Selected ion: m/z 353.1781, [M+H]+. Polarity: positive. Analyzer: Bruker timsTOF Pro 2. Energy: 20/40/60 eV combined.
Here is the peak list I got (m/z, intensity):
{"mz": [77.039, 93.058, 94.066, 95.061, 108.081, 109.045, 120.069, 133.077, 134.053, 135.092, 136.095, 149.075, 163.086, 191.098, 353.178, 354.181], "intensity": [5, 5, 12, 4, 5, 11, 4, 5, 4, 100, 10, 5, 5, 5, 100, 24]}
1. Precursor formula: C20H22FN4O+
2. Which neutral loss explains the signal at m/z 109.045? C13H16N4O
3. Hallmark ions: 109.045 = fluorobenzyl, 77.039 = phenyl
4. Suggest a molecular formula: C20H21FN4O
5. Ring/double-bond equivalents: 12
6. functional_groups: benzene ring; pyrazole; aryl fluoride
7. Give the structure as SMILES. Cc1ccc(F)cc1C1(c2noc(C3CCc4cnn(C)c4C3)n2)CC1
